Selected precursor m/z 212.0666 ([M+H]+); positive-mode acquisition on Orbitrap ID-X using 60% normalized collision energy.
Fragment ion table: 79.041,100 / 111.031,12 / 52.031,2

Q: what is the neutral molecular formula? C8H9N3O4. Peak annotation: 79.041 C5H5N+. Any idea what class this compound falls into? Pyridinecarboxylic acids and derivatives. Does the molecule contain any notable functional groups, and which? amide, nitro, pyridine. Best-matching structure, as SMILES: O=C(NCCO[N+](=O)[O-])c1cccnc1. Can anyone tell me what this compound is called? Nicorandil.
